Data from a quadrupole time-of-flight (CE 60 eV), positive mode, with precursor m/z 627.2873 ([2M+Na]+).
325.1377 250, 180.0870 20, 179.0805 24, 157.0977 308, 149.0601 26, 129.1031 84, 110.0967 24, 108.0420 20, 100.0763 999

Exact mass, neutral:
302.1491
Which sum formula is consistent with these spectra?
C14H18N6O2
Which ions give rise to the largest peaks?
157.0977 C7H13N2O2+; 129.1031 C6H13N2O+; 100.0763 C5H10NO+
Any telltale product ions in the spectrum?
100.0763 = methylene-morpholinium
What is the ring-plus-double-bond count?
9
What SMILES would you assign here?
CC1OCCN(Cc2nnnn2-c2ccccc2)C1C(N)=O
